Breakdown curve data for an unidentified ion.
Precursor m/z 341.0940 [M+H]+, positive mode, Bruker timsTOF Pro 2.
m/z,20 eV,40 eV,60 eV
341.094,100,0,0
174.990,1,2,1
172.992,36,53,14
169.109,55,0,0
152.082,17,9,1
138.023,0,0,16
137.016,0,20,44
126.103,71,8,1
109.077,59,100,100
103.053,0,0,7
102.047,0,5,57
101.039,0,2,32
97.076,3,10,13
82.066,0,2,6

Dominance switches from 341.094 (C15H19Cl2N4O+) to 109.077 (C6H9N2+) across the collision energy range.
1. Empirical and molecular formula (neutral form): C15H18Cl2N4O
2. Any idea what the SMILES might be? CC(NC(=O)NCCc1ccnn1C)c1ccc(Cl)c(Cl)c1
